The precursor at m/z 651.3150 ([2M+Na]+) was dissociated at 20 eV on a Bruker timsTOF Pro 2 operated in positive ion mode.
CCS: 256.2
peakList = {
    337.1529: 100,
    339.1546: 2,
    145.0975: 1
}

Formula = C18H22N2O3
Precursor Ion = C36H44N4NaO6+
Rdbe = 9
Smiles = COc1ccccc1CC(C)(C)NC(=O)c1ccc(=O)n(C)c1
